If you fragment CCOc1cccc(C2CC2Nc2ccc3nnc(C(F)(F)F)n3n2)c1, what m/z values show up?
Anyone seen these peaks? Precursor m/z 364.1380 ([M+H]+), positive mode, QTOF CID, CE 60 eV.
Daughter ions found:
mz: 77.0389 79.0546 91.0548 93.0705 103.0548 105.0705 107.0499 115.0549 118.0657 121.0651 131.0500 133.0526 133.0654 141.0262 146.0609 169.0327
I(rel): 92.0 35.1 54.6 22.8 84.1 100.0 17.6 24.3 10.6 31.5 27.8 14.8 49.2 23.1 12.1 10.6
label: [C6H5+] [C6H7+] - - [C8H7+] - [C7H7O+] - [C8H8N+] [C8H9O+] [C9H7O+] - [C9H9O+] - [C9H8NO+] -
